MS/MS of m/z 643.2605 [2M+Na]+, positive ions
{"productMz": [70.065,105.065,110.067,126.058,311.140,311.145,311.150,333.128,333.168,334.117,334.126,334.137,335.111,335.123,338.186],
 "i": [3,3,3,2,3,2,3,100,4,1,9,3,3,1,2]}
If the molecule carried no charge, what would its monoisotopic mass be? 310.1351
Give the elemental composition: C15H22N2O3S
What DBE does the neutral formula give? 6
Which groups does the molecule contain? tertiary amine; sulfonamide; benzene ring; morpholine; pyrrolidine
Structure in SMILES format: C(C)c1ccccc1S(=O)(=O)N1CC2OCCN(C)C2C1
Instrument: Bruker timsTOF Pro 2
Collision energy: 60 eV
CCS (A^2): 245.3
